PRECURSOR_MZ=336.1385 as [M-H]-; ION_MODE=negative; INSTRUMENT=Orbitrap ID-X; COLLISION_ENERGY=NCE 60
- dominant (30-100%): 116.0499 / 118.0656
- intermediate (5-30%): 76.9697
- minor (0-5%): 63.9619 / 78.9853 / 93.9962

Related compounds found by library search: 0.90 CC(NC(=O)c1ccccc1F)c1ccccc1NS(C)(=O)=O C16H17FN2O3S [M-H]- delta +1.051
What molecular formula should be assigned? C16H23N3O3S
Peak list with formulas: 118.0656 C8H8N-; 116.0499 C8H6N-; 76.9697 CHO2S-
Structure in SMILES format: c1cccc2c1N(C(=O)N1CCCCC1CNS(C)(=O)=O)CC2
